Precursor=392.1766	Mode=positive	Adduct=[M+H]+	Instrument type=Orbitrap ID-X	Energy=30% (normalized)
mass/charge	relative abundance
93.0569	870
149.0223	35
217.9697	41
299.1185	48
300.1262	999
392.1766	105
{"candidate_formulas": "C18H23ClFN7 (+1.5 ppm), C26H21N3O (+2.2 ppm), C11H25F3N7O3P (-3.9 ppm), C15H29N5O3S2 (-4.8 ppm); 49 CHNOPSFCl formulas within 5 ppm", "formula": "C26H21N3O", "fragments": "300.1262 C20H16N2O+, 299.1185 C20H15N2O+, 93.0569 C6H7N+", "class": "Organoheterocyclic compounds / Indoles and derivatives", "groups": "lactam, benzene ring, pyridine", "smiles": "O=C1N(c2ccccc2)c2ccccc2C1(Cc1ccncc1)Cc1ccncc1", "name": "Linopirdine"}
